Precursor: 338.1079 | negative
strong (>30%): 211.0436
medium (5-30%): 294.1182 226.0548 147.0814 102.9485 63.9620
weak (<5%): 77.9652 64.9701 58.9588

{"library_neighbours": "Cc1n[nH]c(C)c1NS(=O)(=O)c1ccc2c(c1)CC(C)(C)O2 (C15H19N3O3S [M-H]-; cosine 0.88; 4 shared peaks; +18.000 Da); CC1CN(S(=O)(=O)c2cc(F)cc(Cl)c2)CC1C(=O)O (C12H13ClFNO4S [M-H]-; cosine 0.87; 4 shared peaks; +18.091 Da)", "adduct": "[M-H]-", "neutral_mass": "339.1140", "formula": "C16H21NO5S", "fragments": "226.0548 C10H12NO3S-; 211.0436 C10H11O3S-; 147.0814 C10H11O-", "smiles": "O=S(=O)(c1ccc2c(c1)CC(C)(C)O2)N1CCC(C(=O)O)C1C", "instrument": "Orbitrap ID-X", "collision_energy": "60% (normalized)"}
